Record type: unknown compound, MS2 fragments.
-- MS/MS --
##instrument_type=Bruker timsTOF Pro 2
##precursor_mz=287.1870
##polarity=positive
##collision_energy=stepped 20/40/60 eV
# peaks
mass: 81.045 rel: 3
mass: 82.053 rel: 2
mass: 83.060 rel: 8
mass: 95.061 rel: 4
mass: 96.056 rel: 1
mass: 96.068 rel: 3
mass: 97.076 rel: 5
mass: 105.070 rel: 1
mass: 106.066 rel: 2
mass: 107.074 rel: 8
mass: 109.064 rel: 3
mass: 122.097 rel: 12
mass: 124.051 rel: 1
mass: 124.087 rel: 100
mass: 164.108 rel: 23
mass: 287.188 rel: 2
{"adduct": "[M+H]+", "neutral_mass": "286.1794", "fragments": "164.108 C10H14NO+; 124.087 C6H10N3+; 122.097 C8H12N+; 107.074 C7H9N+; 83.060 C4H7N2+", "formula": "C16H22N4O", "smiles": "Cc1cccc(NC(=O)CC(C)Nc2cnn(C)c2)c1C"}
